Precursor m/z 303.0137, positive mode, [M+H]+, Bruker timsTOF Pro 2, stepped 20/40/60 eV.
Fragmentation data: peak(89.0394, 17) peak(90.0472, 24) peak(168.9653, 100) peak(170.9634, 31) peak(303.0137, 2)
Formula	C14H11BrN2O
Smiles	Cc1ccn(Cc2ccccc2Br)c(=O)c1C#N
Name	1-[(2-bromophenyl)methyl]-4-methyl-2-oxo-1,2-dihydropyridine-3-carbonitrile
